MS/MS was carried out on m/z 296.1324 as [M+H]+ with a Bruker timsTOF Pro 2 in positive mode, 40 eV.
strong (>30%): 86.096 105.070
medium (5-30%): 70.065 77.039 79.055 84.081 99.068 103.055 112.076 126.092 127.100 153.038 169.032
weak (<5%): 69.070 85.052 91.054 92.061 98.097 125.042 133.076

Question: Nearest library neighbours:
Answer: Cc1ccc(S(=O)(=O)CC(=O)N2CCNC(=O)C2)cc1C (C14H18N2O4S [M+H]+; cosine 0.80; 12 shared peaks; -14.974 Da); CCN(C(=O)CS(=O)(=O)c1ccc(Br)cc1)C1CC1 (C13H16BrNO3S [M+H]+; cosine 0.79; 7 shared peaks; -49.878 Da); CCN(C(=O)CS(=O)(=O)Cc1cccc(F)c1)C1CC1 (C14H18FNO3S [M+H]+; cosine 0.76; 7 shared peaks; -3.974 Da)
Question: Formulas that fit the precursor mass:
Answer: C10H16F3N5O2 (-1.6 ppm), C15H21NO3S (+3.1 ppm), C7H17F4N5O3 (-5.5 ppm), C12H19F2NO5 (+6.8 ppm); 21 CHNOPSFCl formulas within 10 ppm
Question: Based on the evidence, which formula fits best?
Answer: C15H21NO3S
Question: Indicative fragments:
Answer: 84.081 = tetrahydropyridinium (piperidine type); 77.039 = phenyl
Question: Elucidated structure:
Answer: c1(C)ccc(S(=O)(=O)CC(=O)N2CCCCC2)cc1C
